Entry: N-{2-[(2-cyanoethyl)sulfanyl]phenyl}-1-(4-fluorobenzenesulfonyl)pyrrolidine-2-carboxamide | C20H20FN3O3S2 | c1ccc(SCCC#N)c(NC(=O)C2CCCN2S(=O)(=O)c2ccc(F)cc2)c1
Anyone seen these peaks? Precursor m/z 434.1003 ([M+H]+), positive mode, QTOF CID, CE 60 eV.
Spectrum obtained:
75.023 5 C6H3+
95.029 100 C6H4F+
123.036 8
158.991 28 C6H4FO2S+
